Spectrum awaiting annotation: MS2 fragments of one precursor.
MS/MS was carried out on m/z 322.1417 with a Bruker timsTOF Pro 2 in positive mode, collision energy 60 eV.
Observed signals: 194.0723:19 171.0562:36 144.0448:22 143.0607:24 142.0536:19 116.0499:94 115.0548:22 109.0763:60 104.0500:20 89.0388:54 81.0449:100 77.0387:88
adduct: [M+H]+
formula: C16H15N7O
smiles: CCn1ccnc1Cn1nnc2c(cnn2-c2ccccc2)c1=O
